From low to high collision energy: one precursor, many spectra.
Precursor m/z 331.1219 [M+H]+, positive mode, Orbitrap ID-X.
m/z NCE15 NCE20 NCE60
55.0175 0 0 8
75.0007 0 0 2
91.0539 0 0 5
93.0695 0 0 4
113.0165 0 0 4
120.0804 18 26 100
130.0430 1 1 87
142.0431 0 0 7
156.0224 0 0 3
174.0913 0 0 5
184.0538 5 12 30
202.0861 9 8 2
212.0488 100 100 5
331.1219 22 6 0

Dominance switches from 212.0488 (C8H10N3O2S+) to 120.0804 (C8H10N+) across the collision energy range.
Assigned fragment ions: 212.0488 C8H10N3O2S+, 184.0538 C7H10N3OS+, 130.0430 C4H8N3S+, 120.0804 C8H10N+
Anyone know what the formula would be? C16H18N4O2S
Structure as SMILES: CCc1nnc(NC(=O)C2CC(=O)N(c3cccc(C)c3)C2)s1
